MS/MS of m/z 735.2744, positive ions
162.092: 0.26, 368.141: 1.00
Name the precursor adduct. [2M+H]+. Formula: C20H18FN3O3. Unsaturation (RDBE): 13. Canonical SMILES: CC(=O)Nc1cccc(C(C)NC(=O)c2cc(-c3ccccc3F)on2)c1. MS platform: Bruker timsTOF Pro 2. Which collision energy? 20 eV. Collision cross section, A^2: 257.3.
